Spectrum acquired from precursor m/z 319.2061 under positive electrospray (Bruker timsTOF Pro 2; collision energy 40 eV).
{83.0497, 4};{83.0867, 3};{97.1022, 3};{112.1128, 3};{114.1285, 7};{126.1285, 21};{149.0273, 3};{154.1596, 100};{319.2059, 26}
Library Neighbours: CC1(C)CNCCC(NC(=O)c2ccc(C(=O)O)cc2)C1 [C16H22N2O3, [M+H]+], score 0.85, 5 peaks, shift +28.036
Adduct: [M+H]+
Formula: C15H30N2O3S
Groups: tertiary amine, sulfonamide, piperidine
Smiles: S(=O)(=O)(CC1CCOC1)NC(C)CN1CC(C)CC(C)C1
